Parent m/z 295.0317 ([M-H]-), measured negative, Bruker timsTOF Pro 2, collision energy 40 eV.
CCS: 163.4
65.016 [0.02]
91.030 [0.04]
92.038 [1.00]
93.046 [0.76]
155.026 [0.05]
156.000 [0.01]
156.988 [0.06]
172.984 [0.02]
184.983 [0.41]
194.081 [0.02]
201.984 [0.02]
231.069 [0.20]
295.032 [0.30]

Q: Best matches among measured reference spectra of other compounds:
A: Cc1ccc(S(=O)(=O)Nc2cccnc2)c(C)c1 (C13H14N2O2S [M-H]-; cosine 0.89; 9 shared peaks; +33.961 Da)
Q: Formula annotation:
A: C13H13ClN2O2S
Q: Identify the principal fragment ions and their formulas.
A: 184.983 C8H6ClOS-, 156.988 C7H6ClS-, 93.046 C5H5N2-, 92.038 C5H4N2-, 91.030 C5H3N2-
Q: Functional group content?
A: sulfonamide, benzene ring, pyridine, aryl chloride
Q: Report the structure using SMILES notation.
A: Cc1cc(S(=O)(=O)Nc2ccncc2)c(C)cc1Cl
